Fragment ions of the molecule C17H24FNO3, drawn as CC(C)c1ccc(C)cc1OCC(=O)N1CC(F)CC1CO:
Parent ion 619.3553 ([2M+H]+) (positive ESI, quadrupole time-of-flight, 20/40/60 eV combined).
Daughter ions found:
- tall (above 30% of base peak): 268.134	310.181
- medium (5-30%): 121.066	132.082
- short (below 5%): 102.072	143.076	160.079	163.111
CCS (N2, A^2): 241.0
